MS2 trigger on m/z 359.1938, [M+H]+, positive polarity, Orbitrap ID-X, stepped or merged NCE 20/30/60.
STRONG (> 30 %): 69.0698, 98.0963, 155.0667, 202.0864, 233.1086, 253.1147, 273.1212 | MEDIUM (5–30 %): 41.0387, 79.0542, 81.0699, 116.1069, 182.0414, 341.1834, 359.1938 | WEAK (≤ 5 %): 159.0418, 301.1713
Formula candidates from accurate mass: C23H28ClF (+0.5 ppm), C18H25F3N2O2 (-0.8 ppm), C16H30N4OS2 (+1.2 ppm), C15H26F4N2O3 (-4.0 ppm); 23 CHNOPSFCl formulas within 5 ppm. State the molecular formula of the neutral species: C18H25F3N2O2. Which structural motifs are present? alcohol; urea; benzene ring; trifluoromethyl. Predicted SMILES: CC(CCNC(=O)N1CC(C(C)(C)O)C1)c1cccc(C(F)(F)F)c1.
